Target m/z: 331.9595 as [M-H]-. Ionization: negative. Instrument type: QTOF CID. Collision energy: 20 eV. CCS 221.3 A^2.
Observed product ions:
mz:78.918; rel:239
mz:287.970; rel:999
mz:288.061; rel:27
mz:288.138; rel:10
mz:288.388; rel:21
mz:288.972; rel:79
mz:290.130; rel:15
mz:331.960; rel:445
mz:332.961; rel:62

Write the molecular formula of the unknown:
C11H12BrNO4S
Which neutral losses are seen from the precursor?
CO2 (carbon dioxide) to 287.970
Telltale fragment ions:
78.918 = bromide
Which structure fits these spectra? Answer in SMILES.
O=C(O)C1CCN(S(=O)(=O)c2ccccc2Br)C1
